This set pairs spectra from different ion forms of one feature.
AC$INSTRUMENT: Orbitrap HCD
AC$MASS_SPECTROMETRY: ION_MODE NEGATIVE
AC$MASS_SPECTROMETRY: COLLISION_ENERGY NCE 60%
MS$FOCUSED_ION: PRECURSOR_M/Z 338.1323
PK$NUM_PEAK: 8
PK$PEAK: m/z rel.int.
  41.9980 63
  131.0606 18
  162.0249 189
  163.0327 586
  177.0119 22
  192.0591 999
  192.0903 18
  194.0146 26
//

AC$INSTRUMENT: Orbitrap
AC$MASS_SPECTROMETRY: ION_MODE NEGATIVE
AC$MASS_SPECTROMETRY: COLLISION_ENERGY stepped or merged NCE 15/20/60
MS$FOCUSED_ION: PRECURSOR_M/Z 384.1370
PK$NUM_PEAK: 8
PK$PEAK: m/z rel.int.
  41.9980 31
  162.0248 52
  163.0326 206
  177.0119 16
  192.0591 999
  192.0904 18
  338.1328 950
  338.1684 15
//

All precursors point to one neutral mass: 339.1396 from 338.1323 as [M-H]-; 339.1388 from 384.1370 as [M+HCOO]-.
Suggest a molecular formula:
C19H21N3OS
Major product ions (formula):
from the [M+HCOO]- precursor, 338.1328 C19H20N3OS-; 192.0591 C9H10N3S-; 163.0326 C8H7N2S-; 162.0248 C8H6N2S-; 41.9980 CNO-
Compound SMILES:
CCC(C(=O)NCCc1ncc(-c2cccs2)[nH]1)c1ccccc1
